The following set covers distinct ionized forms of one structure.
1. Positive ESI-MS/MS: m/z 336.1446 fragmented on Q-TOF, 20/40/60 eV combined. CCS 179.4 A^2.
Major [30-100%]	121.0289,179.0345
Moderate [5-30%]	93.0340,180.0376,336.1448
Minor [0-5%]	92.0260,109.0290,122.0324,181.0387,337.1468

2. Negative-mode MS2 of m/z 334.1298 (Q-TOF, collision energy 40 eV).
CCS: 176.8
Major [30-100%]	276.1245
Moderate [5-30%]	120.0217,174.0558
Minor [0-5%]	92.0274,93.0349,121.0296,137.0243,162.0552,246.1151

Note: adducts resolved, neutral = 335.1373 from 336.1446 as [M+H]+, 335.1371 from 334.1298 as [M-H]-.
{"formula": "C17H21NO6", "fragments": "from the [M+H]+ precursor, 179.0345 C9H7O4+, 121.0289 C7H5O2+, 93.0340 C6H5O+", "smiles": "O1CCN(C(=O)c2ccc(OCC(=O)O)cc2)C(C2CCCO2)C1", "name": "2-{4-[3-(oxolan-2-yl)morpholine-4-carbonyl]phenoxy}acetic acid"}
